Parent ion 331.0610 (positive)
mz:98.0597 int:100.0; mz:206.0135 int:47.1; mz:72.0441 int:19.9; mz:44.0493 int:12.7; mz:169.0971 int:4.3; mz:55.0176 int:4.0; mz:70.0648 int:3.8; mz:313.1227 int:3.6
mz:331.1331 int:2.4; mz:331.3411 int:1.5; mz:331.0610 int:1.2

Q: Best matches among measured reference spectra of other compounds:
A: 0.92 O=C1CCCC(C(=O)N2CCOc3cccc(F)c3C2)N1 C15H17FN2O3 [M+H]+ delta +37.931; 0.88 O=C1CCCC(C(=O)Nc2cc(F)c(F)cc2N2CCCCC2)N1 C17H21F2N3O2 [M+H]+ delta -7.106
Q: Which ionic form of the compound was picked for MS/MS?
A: [M+H]+
Q: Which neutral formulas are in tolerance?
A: C15H13F3O3S (-0.1 ppm), C14H16Cl2N2O3 (-0.2 ppm), C12H14N2O7S (+4.7 ppm); 52 CHNOPSFCl formulas within 5 ppm
Q: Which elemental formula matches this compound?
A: C14H16Cl2N2O3
Q: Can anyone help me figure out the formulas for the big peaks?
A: 206.0135 C8H10Cl2NO+, 98.0597 C5H8NO+, 72.0441 C3H6NO+
Q: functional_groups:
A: amide, lactam, benzene ring, aryl chloride
Q: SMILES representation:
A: O=C1CCCC(C(=O)NCCOc2cccc(Cl)c2Cl)N1
Q: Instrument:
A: Orbitrap ID-X
Q: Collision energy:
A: NCE 30%
